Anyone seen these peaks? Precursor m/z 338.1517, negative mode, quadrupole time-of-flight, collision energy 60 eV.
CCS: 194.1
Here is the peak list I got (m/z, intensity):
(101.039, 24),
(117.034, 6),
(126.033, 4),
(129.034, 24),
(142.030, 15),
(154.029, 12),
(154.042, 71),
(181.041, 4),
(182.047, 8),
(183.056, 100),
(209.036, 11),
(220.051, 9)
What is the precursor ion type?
[M-H]-
Proposed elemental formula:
C19H21N3O3
Predicted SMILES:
O=C(c1c[nH]nc1-c1cc2ccccc2o1)N1CCCCC(CO)C1
